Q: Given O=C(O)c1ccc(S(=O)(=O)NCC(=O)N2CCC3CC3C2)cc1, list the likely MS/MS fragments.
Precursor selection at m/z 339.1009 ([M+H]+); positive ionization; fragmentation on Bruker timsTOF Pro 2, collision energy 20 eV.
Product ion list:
|m/e|height %|Ion|
|-----|-----|-----|
|339.1014|91|C15H19N2O5S+|
|321.0876|2||
|294.0942|2||
|271.0407|24||
|259.0394|21|C9H11N2O5S+|
|243.0418|4|C9H11N2O4S+|
|214.0166|100|C8H8NO4S+|
|184.9904|9|C7H5O4S+|
|124.0777|6||
|98.0963|7|C6H12N+|
|81.0701|23|C6H9+|
|79.0540|6|C6H7+|
